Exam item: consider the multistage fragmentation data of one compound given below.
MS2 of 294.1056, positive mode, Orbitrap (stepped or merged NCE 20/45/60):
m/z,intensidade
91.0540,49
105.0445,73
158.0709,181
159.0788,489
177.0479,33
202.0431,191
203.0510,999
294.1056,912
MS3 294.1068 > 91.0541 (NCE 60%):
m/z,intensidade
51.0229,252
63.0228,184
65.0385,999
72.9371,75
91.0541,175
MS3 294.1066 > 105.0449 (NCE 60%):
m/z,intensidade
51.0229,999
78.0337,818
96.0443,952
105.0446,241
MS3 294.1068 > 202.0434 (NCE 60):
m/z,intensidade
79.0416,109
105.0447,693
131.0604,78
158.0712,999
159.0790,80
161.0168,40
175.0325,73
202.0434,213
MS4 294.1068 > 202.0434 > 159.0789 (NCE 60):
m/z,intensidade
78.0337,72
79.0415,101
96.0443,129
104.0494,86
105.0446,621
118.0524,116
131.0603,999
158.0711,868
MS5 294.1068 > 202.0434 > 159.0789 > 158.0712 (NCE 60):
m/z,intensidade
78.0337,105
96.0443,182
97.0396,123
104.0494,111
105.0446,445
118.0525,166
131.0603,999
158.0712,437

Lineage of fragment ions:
C17H16N3S+ -(C10H9N3S)-> C7H7+
C17H16N3S+ -(C7H8)-> C10H8N3S+
- Which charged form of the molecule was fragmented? [M+H]+
- What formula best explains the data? C17H15N3S
- Output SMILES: Cc1cc(SCc2ccccc2)nc(-c2cccnc2)n1
